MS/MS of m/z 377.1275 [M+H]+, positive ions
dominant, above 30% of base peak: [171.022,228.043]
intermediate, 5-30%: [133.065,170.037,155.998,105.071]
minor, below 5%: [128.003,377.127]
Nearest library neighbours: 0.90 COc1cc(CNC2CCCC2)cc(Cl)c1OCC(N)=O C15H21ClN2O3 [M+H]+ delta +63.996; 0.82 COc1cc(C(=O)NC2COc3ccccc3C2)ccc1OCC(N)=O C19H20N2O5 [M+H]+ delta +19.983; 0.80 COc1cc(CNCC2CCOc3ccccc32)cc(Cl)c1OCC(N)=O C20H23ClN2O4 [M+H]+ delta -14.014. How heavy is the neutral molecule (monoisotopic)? 376.1190. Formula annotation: C19H21ClN2O4. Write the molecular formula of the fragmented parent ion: C19H22ClN2O4+. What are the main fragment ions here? 171.022 C8H8ClO2+; 170.037 C8H9ClNO+; 155.998 C7H5ClO2+; 133.065 C9H9O+; 105.071 C8H9+. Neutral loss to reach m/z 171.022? C11H14N2O2. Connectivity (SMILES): COc1cc(CNC2c3ccccc3CC2O)cc(Cl)c1OCC(N)=O. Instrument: Bruker timsTOF Pro 2. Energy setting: 20/40/60 eV combined. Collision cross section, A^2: 184.3.
